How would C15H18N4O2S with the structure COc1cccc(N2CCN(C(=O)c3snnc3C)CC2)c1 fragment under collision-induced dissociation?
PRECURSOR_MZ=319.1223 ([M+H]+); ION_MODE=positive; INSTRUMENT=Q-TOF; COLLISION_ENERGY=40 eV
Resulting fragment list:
strong (>30%): 98.990 136.076 [C8H10NO+] 162.092 [C10H12NO+] 191.118 [C11H15N2O+]
medium (5-30%): 70.996 101.006 107.050 [C7H7O+] 108.057 125.029 134.060 [C8H8NO+] 146.061 [C9H8NO+] 148.077 [C9H10NO+] 149.083 150.092 [C9H12NO+] 163.087 [C9H11N2O+] 174.092 [C11H12NO+]
Ion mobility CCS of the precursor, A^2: 179.8
